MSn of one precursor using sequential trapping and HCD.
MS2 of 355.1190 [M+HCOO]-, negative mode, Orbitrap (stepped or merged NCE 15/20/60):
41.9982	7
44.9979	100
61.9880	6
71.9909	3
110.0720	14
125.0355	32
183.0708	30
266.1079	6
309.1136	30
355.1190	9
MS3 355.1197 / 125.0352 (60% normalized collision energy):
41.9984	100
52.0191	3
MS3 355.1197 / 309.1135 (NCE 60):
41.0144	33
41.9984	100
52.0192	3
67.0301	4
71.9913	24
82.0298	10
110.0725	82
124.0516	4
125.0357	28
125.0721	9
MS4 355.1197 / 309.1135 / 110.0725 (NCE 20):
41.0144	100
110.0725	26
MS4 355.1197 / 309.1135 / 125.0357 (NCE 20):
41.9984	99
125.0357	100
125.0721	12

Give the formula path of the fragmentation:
C13H19N6O4S-, minus C8H14N4O2S gives C5H5N2O2-
C13H19N6O4S-, minus CH2O2 gives C12H17N6O2S-, minus C7H9N3O2S gives C5H8N3-
C13H19N6O4S-, minus CH2O2 gives C12H17N6O2S-, minus C7H12N4S gives C5H5N2O2-
1. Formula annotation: C12H18N6O2S
2. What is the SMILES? Cc1nsc(N2CCN(C(=O)C3(NC(N)=O)CC3)CC2)n1
